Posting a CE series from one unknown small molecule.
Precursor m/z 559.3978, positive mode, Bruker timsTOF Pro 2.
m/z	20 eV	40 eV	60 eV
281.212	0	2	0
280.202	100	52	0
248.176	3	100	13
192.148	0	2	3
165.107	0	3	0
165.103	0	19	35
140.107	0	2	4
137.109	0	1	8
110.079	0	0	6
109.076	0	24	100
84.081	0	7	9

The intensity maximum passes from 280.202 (C15H26N3O2+) at low energy to 109.076 (C6H9N2+) at high energy.
Adduct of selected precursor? [2M+H]+
Fragmentation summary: 280.202 C15H26N3O2+, 248.176 C14H22N3O+, 165.103 C9H13N2O+, 109.076 C6H9N2+
Write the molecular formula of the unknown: C15H25N3O2
Common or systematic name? 3-(3,5-dimethyl-1H-pyrazol-4-yl)-N-[(1-methoxycyclobutyl)methyl]-2-methylpropanamide
Resolved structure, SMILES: COC1(CNC(=O)C(C)Cc2c(C)n[nH]c2C)CCC1
